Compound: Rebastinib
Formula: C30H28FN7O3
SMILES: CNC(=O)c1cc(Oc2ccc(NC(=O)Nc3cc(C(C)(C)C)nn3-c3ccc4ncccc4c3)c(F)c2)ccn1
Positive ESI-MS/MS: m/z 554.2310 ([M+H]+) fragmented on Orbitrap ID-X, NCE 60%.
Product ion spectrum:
strong (>30%): 184.087 211.098 [C12H11N4+] 237.077 [C13H9N4O+] 247.051 267.161 [C16H19N4+] 270.068 [C14H9FN3O2+] 293.140 [C17H17N4O+]
medium (5-30%): 57.070 [C4H9+] 170.071 194.071 [C12H8N3+] 221.072 288.078 [C14H11FN3O3+]
weak (<5%): 144.068 157.076 167.060 226.134 244.089 [C13H11FN3O+]
